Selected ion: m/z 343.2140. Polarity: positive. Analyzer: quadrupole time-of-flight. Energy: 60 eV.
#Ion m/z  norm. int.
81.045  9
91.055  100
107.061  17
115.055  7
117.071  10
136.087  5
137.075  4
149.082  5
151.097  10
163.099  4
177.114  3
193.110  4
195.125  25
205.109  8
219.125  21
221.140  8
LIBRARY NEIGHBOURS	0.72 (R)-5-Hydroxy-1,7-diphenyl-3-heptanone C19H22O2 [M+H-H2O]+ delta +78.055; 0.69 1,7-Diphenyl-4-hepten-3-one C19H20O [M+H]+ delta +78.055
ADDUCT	[M+H]+
CANDIDATE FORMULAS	C19H26N4O2 (+3.4 ppm), C15H31FO7 (+3.9 ppm), C16H27F5N2 (-7.9 ppm), C24H26N2 (-8.4 ppm), C13H31ClN4O4 (+9.8 ppm); 32 CHNOPSFCl formulas within 10 ppm
FORMULA	C19H26N4O2
FRAGMENTS	221.140 C11H17N4O+, 219.125 C11H15N4O+, 205.109 C10H13N4O+, 195.125 C9H15N4O+, 117.071 C9H9+, 115.055 C9H7+, 91.055 C7H7+, 81.045 C4H5N2+
GROUPS	methoxy, benzene ring, morpholine, pyrimidine
SMILES	COCC(Cc1ccccc1)N(C)c1cc(N2CCOCC2)ncn1
